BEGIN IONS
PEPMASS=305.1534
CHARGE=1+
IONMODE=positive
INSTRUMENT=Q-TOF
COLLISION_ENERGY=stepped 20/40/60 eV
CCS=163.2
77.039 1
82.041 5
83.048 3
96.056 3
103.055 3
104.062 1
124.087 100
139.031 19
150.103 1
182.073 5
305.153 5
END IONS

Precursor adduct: [M+H]+. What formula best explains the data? C16H21ClN4. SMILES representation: C(NC(C)c1nnc2n1CCCC2)c1ccc(C)c(Cl)c1.
